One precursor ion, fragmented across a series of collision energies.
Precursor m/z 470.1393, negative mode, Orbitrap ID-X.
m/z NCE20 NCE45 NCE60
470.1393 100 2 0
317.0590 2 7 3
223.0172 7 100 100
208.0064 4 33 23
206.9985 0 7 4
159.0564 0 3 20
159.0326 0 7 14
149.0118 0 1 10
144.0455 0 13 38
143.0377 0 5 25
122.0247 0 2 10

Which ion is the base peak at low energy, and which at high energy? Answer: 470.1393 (C23H24N3O6S-) and 223.0172 (C9H7N2O3S-), respectively.
Q: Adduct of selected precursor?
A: [M-H]-
Q: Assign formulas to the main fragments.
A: 223.0172 C9H7N2O3S-, 208.0064 C9H6NO3S-, 144.0455 C9H6NO-
Q: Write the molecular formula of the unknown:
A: C23H25N3O6S
Q: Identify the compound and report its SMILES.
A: COc1ccc(NC(=O)C2CCN(S(=O)(=O)c3ccc4[nH]c(=O)ccc4c3)CC2)c(OC)c1
